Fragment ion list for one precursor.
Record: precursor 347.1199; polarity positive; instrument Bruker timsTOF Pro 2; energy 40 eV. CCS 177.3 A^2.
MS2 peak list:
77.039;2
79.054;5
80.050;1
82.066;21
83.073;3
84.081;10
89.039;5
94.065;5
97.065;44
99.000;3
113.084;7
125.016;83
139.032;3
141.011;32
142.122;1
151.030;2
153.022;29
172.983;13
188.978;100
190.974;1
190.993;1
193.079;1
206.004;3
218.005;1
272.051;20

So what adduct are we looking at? [M+H]+. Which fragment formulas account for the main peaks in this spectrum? 188.978 C7H6ClO2S+, 125.016 C7H6Cl+, 97.065 C6H9O+. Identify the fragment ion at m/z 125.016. C7H6Cl+. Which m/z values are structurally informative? 125.016 = chlorobenzyl. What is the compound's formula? C15H23ClN2O3S. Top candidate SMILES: Cc1ccc(S(=O)(=O)NCC2(N(C)C)CCOCC2)c(Cl)c1.
